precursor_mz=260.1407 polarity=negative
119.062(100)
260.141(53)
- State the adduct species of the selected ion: [M-H]-
- What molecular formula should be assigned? C14H19N3O2
- Which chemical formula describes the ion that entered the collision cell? C14H18N3O2-
- Annotate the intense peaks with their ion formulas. 119.062 C7H7N2-
- Any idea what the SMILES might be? O=C(NCC1CCCOC1)c1cnc(C2CC2)nc1
- Instrument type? Bruker timsTOF Pro 2
- Which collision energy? 20/40/60 eV combined
- Collision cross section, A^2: 169.0
